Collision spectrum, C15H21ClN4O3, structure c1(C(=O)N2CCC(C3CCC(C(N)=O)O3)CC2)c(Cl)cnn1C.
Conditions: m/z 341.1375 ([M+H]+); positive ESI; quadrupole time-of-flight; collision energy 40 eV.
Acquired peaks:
strong (>30%): 143.0014
medium (5-30%): 119.0862 172.0280 91.0551
weak (<5%): 296.1182 93.0709 160.0278 147.0819 278.1061 137.0968
Collision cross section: 170.7
